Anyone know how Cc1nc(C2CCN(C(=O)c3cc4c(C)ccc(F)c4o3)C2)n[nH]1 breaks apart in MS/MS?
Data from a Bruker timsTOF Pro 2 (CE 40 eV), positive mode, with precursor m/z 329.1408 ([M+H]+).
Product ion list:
BIG PEAKS (over 30%): 177.0354. MID-SIZE PEAKS (5 to 30%): 121.0455, 136.0876. SMALL PEAKS (up to 5%): 151.0985, 179.0940.
Ion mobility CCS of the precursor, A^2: 179.7
